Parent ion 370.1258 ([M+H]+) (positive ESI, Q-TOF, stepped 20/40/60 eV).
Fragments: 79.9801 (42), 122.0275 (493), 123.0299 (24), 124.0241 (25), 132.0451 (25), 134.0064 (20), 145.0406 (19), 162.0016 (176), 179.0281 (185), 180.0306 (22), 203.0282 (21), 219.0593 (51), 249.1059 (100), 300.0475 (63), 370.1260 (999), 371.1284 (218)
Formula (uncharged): C16H23N3O3S2. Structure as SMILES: CC(C)CCn1c(SCCCS(N)(=O)=O)nc2ccccc2c1=O.
